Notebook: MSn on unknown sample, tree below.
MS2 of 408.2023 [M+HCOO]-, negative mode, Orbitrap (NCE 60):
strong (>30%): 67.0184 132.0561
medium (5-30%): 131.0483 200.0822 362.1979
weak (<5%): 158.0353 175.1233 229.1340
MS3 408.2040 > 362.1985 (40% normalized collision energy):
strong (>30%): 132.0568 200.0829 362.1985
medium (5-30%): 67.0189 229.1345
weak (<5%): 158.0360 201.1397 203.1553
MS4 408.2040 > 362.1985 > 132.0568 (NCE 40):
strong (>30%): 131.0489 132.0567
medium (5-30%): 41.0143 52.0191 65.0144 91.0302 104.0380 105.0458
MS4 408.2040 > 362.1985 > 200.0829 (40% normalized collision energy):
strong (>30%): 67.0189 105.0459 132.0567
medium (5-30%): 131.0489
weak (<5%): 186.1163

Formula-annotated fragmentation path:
C22H26N5O3- -(CH2O2)-> C21H24N5O- -(C14H18N2O)-> C7H6N3-
C22H26N5O3- -(CH2O2)-> C21H24N5O- -(C10H14N2)-> C11H10N3O-
What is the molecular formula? C21H25N5O
Connectivity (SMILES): O=C(Nc1ccc2[nH]ncc2c1)C1CCn2c(cnc2C2CCCCC2)C1
